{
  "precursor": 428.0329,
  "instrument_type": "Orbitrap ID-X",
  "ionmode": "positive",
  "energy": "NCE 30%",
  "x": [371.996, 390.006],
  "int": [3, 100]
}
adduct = [M+H]+
formula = C16H13BrF3N5O
fragments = 371.996 C14H10BrF3N3O+
smiles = N#CCNC(=O)c1nn2c(c1Br)NC(c1ccccc1)CC2C(F)(F)F
